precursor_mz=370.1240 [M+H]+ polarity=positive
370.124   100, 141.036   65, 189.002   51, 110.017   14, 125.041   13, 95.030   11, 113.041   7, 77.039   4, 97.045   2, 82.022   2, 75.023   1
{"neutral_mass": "369.1159", "candidate_formulas": "C16H20FN3O4S (+2.4 ppm), C13H19ClF3N5O2 (-3.3 ppm), C17H21FNO5P (+7.0 ppm); 102 CHNOPSFCl formulas within 10 ppm", "formula": "C16H20FN3O4S", "precursor_ion": "C16H21FN3O4S+", "fragments": "189.002 C7H6FO3S+, 125.041 C7H6FO+, 113.041 C6H6FO+, 95.030 C6H4F+", "name": "N-[5-(cyclohexylmethyl)-1,3,4-oxadiazol-2-yl]-2-fluoro-4-methoxybenzene-1-sulfonamide", "smiles": "Fc1cc(OC)ccc1S(=O)(=O)Nc1nnc(CC2CCCCC2)o1", "instrument": "Bruker timsTOF Pro 2", "collision_energy": "stepped 20/40/60 eV", "ccs": "187.9"}
